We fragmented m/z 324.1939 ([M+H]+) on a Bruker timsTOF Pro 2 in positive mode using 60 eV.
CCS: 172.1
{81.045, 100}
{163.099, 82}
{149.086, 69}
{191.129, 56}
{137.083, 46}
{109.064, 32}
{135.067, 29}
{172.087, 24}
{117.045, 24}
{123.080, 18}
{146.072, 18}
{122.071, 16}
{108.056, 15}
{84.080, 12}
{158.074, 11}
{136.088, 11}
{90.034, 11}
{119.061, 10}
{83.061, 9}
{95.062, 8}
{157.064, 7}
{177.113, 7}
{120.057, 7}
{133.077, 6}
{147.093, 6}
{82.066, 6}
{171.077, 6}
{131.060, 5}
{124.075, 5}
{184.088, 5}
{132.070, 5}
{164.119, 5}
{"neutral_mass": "323.1858", "formula": "C17H21N7", "precursor_ion": "C17H22N7+", "fragments": "191.129 C10H15N4+; 163.099 C8H11N4+; 137.083 C6H9N4+; 109.064 C5H7N3+; 81.045 C4H5N2+", "rdbe": "11", "groups": "nitrile, pyridine, pyrrolidine, pyrimidine", "smiles": "CNc1cc(N2CCCC2CNc2cc(C#N)cc(C)n2)ncn1"}
